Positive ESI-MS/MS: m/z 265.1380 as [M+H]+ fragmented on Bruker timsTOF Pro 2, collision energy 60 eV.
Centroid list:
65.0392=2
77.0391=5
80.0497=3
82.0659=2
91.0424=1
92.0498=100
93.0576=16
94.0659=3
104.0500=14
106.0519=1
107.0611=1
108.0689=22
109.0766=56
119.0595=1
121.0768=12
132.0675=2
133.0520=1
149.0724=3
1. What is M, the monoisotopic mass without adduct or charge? 264.1296
2. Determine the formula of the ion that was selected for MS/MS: C14H21N2OS+
3. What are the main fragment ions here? 121.0768 C7H9N2+, 109.0766 C6H9N2+, 108.0689 C6H8N2+, 104.0500 C7H6N+, 94.0659 C6H8N+, 93.0576 C6H7N+, 92.0498 C6H6N+, 77.0391 C6H5+
4. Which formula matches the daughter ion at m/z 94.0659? C6H8N+
5. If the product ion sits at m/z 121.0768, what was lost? C7H12OS
6. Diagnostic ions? 77.0391 = phenyl
7. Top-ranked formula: C14H20N2OS
8. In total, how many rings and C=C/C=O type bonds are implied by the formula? 6
9. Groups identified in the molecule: amide, aniline nitrogen, thioether, benzene ring
10. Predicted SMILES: CSCC(=O)Nc1cccc(NC2CCCC2)c1
